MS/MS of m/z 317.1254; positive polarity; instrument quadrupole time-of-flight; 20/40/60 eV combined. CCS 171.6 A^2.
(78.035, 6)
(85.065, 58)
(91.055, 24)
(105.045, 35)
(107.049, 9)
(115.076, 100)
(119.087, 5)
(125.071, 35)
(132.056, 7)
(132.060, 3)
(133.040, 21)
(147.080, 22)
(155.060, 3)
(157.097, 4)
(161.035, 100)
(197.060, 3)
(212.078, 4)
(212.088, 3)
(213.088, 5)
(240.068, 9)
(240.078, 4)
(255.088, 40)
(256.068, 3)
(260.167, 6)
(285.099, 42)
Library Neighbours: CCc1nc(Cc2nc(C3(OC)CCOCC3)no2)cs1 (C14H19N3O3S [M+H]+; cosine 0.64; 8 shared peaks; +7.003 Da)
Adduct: [M+H]+
Neutral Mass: 316.1172
Candidate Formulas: C15H16N4O4 (+3.1 ppm), C11H24O8S (-3.4 ppm), C10H22FN2O6P (-5.8 ppm); 51 CHNOPSFCl formulas within 10 ppm
Formula: C15H16N4O4
Smiles: COC1(c2noc(-c3cccc4[nH]c(=O)[nH]c34)n2)CCOCC1
